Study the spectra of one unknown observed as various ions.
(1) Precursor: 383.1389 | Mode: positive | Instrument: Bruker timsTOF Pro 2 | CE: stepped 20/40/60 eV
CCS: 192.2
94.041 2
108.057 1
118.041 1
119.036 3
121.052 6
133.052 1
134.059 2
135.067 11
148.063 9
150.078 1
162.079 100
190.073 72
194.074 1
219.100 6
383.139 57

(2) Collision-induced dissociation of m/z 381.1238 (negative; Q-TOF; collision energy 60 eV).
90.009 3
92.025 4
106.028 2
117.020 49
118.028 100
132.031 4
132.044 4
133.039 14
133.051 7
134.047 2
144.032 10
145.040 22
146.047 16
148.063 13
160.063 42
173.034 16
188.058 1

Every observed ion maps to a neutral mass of 382.1316 from 383.1389 as [M+H]+; 382.1311 from 381.1238 as [M-H]-.
{"formula": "C19H19ClN6O", "fragments": "from the [M-H]- precursor, 160.063 C7H6N5-, 148.063 C6H6N5-, 146.047 C6H4N5-, 144.032 C6H2N5-, 117.020 C5HN4-", "smiles": "CN(CC(=O)N1CC=C(c2ccccc2Cl)CC1)c1ncnc2nc[nH]c12"}
